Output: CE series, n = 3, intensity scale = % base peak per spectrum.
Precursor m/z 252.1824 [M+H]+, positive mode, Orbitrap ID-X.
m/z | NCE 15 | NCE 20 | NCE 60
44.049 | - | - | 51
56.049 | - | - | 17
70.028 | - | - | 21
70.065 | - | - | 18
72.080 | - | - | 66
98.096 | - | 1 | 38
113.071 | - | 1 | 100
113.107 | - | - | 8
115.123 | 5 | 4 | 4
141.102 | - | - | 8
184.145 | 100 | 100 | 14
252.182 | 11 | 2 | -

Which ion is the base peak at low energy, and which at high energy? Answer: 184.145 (C9H18N3O+) and 113.071 (C5H9N2O+), respectively.
1. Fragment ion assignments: 184.145 C9H18N3O+, 113.071 C5H9N2O+, 98.096 C6H12N+, 72.080 C4H10N+, 70.065 C4H8N+, 70.028 C3H4NO+, 56.049 C3H6N+, 44.049 C2H6N+
2. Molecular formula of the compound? C12H21N5O
3. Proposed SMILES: CCN1CCN(C(=O)NCCn2ccnc2)CC1
